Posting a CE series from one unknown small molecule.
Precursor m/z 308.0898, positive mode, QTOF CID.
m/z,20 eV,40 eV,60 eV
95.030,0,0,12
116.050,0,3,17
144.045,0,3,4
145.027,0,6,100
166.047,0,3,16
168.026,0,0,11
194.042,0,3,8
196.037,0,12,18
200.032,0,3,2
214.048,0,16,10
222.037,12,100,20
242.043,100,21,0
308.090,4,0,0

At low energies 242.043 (C11H7F3NO2+) dominates the spectrum; 145.027 (C7H4F3+) does so at high energies.
Ion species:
[M+H]+
Assign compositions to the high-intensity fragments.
242.043 C11H7F3NO2+; 222.037 C11H6F2NO2+; 214.048 C10H7F3NO+; 196.037 C10H5F3N+; 168.026 C8H4F2NO+; 145.027 C7H4F3+; 116.050 C8H6N+
Deduce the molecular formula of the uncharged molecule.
C16H12F3NO2
Which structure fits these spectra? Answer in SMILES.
O=C1C2C3C=CC(C3)C2C(=O)N1c1cccc(C(F)(F)F)c1
Known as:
4-[3-(trifluoromethyl)phenyl]-4-azatricyclo[5.2.1.0,2,6]dec-8-ene-3,5-dione
